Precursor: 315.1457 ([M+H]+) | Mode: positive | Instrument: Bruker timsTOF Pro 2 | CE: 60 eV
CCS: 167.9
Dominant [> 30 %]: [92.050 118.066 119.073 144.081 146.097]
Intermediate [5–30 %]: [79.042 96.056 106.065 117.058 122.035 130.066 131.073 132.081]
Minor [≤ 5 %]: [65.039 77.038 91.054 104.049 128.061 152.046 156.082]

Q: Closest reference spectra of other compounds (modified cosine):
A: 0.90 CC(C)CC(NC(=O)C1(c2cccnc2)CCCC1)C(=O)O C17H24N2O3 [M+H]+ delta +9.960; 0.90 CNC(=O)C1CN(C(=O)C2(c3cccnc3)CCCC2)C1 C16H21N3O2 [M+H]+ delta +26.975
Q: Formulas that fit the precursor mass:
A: C13H27FO3S2 (-0.5 ppm), C16H18N4O3 (+1.7 ppm), C12H24ClFN2O4 (-7.8 ppm); 41 CHNOPSFCl formulas within 10 ppm
Q: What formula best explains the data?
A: C16H18N4O3
Q: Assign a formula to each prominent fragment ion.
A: 146.097 C10H12N+; 144.081 C10H10N+; 131.073 C9H9N+; 130.066 C9H8N+; 119.073 C8H9N+; 118.066 C8H8N+; 117.058 C8H7N+; 92.050 C6H6N+
Q: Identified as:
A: 2-{3-[1-(pyridin-3-yl)cyclopentaneamido]-1H-pyrazol-1-yl}acetic acid
Q: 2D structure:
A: C(C(=O)O)n1ccc(NC(=O)C2(c3cccnc3)CCCC2)n1
